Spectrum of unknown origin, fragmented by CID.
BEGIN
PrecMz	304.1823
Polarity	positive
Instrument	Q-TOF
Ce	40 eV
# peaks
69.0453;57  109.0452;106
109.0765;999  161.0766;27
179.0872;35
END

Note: [M+H]+ assumed; M = 304.1823 - 1.0073 = 303.1750 Da.
formula_candidates=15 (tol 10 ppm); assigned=C17H22FN3O; error=+1.1 ppm; rdbe=8
Explained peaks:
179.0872 C11H12FO+, loss of C6H11N3
109.0765 C6H9N2+, loss of C11H14FNO
109.0452 C7H6F+, loss of C10H17N3O; fluorobenzyl
69.0453 C3H5N2+, loss of C14H18FNO
The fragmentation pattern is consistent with c1c(F)cccc1CC(C)CC(=O)NC(C)(C)c1ncc[nH]1, formula C17H22FN3O.
Similar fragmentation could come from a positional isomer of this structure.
